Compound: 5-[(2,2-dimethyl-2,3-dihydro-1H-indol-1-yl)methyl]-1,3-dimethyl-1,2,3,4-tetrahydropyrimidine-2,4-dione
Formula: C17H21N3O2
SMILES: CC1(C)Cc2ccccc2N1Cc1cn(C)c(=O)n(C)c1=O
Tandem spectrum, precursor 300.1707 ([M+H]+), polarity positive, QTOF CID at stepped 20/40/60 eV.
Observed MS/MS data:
mz[96.0448]=37
mz[153.0665]=100
mz[160.1125]=11
mz[300.1711]=17
CCS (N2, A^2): 169.5
